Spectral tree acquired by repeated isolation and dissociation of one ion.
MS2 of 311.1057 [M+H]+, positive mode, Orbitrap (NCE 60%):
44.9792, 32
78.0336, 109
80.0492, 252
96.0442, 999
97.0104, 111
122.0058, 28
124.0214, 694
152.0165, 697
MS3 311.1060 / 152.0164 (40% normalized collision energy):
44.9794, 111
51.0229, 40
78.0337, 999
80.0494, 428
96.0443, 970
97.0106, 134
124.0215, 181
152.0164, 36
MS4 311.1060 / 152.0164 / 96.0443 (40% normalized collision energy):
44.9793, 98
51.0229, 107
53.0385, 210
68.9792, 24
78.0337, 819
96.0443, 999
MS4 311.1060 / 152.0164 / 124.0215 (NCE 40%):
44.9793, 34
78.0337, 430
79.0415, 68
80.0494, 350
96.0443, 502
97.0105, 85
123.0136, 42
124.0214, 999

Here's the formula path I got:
C14H19N2O4S+, minus C7H13NO3 gives C7H6NOS+, minus C2S gives C5H6NO+
C14H19N2O4S+, minus C7H13NO3 gives C7H6NOS+, minus CO gives C6H6NS+
1. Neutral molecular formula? C14H18N2O4S
2. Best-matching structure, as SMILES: COC(=O)C1CC(OC)CN1C(=O)c1cccnc1SC
